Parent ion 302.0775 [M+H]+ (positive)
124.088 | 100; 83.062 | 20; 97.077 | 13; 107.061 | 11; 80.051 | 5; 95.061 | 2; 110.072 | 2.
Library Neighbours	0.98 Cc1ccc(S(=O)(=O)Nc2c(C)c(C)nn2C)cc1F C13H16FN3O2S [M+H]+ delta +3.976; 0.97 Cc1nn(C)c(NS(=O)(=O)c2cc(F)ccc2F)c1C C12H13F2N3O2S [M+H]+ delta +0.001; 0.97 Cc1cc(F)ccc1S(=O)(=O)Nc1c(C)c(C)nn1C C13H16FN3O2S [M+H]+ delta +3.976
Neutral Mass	301.0697
Formula	C12H13F2N3O2S
Smiles	Cc1nn(C)c(NS(=O)(=O)c2cc(F)cc(F)c2)c1C
Instrument	Bruker timsTOF Pro 2
Collision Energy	60 eV
Ccs	162.1
